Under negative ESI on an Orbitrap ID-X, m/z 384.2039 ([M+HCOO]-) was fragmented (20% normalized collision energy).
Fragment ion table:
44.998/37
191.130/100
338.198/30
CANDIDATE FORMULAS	C15H30FNO6 (-0.1 ppm), C19H25N5O (-0.6 ppm), C19H33NS2 (+0.8 ppm), C14H25F4N5 (+3.2 ppm); 10 CHNOPSFCl formulas within 5 ppm
FORMULA	C19H25N5O
FRAGMENTS	338.198 C19H24N5O-, 191.130 C10H15N4-
SMILES	Cc1cc(NC2CCN(C(=O)Nc3ccc(C)c(C)c3)CC2)ncn1
NAME	N-(3,4-Dimethylphenyl)-4-[(6-methylpyrimidin-4-yl)amino]piperidine-1-carboxamide
